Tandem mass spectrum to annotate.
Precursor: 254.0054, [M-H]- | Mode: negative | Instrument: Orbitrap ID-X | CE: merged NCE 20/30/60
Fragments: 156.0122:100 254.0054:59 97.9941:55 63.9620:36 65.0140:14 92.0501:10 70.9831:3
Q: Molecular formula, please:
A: C9H9N3O2S2
Q: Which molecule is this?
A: sulfathiazole
Q: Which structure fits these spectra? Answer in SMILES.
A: Nc1ccc(S(=O)(=O)Nc2nccs2)cc1
